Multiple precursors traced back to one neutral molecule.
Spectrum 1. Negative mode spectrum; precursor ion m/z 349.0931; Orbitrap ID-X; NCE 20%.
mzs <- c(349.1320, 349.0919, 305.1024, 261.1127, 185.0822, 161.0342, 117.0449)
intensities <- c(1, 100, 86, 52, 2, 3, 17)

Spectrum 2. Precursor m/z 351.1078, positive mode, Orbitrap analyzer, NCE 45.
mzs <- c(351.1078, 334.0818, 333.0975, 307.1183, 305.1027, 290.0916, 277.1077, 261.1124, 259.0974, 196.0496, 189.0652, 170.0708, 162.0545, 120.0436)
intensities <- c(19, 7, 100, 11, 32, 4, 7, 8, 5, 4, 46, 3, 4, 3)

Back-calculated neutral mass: 350.1004 from 349.0931 as [M-H]-; 350.1005 from 351.1078 as [M+H]+.
Best-fit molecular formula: C18H14N4O4. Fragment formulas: from the [M+H]+ precursor, 334.0818 C18H12N3O4+; 333.0975 C18H13N4O3+; 307.1183 C17H15N4O2+; 305.1027 C17H13N4O2+; 261.1124 C16H13N4+. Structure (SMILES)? C(=O)(O)c1cccc(Nc2ccnc(Nc3ccc(C(=O)O)cc3)n2)c1.
